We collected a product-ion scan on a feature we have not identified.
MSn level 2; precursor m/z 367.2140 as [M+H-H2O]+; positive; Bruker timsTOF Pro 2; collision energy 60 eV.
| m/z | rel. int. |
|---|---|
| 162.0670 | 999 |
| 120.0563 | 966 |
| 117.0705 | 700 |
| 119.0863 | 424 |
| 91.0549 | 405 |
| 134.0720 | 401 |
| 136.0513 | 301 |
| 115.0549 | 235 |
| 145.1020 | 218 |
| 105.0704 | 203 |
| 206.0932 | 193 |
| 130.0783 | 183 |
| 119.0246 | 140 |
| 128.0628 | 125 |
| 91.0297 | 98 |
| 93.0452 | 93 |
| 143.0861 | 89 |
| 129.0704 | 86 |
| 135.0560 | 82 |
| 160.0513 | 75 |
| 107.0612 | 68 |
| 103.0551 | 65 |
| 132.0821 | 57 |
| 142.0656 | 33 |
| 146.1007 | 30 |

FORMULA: C21H28N4O3
SMILES: COc1ccc(OC)c(C2CC2C(=O)Nc2cnn(C3CCN(C)CC3)c2)c1
